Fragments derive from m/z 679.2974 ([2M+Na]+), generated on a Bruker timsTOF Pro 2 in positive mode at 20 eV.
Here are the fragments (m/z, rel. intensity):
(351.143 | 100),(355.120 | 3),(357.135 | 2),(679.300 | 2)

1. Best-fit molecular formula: C17H20N4O3
2. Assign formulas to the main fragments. 351.143 C17H20N4NaO3+
3. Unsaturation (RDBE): 10
